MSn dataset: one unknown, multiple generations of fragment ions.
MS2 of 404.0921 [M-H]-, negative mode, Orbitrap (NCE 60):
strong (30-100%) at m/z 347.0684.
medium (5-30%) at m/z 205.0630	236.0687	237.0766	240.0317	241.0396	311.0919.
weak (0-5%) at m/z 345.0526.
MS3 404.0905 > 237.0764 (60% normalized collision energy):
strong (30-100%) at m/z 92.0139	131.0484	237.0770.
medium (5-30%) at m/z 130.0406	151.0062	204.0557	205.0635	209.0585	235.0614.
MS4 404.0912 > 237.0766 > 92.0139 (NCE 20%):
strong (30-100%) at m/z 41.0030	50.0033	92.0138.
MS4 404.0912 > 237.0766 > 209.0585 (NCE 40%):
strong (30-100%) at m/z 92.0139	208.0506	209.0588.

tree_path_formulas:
C21H15ClN5O2- -(C8H6ClNO)-> C13H9N4O- -(CH2N)-> C12H7N3O-
- Give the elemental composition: C21H16ClN5O2
- Compound: 4-{2-[(4-CHLOROPHENYL)AMINO]-1H-1,3-BENZODIAZOLE-5-CARBONYL}-N-METHYLPYRIDINE-2-CARBOXAMIDE
- Molecular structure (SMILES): CNC(=O)c1cc(C(=O)c2ccc3nc(Nc4ccc(Cl)cc4)[nH]c3c2)ccn1
